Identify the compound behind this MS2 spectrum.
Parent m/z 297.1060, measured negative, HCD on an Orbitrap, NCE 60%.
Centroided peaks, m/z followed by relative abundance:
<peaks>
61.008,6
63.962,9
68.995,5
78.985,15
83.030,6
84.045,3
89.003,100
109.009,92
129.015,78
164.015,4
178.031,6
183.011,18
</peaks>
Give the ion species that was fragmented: [M-H]-. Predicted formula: C14H16F2N2O3. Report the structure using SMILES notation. CC(CN1CCCC1=O)NC(=O)c1c(F)ccc(O)c1F.
